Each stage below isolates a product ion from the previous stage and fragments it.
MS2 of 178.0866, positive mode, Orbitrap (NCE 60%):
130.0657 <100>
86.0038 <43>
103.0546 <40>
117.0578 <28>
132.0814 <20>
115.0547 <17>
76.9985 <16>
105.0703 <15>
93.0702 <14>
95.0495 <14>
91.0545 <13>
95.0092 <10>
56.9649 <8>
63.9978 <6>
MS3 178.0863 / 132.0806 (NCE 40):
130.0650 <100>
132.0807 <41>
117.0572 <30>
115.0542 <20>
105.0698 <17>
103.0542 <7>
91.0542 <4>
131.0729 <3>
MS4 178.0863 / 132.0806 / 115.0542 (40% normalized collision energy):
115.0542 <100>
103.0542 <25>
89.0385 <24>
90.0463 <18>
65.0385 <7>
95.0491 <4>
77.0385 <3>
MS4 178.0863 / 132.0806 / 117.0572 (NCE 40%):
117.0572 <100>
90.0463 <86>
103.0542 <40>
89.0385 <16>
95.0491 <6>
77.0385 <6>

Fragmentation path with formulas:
C10H12NO2+, minus CH2O2 gives C9H10N+, minus H3N gives C9H7+
C10H12NO2+, minus CH2O2 gives C9H10N+, minus CH3 gives C8H7N+
Ionized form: [M+H]+. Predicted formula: C10H11NO2. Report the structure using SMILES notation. c1cccc2c1CNCC2C(=O)O.
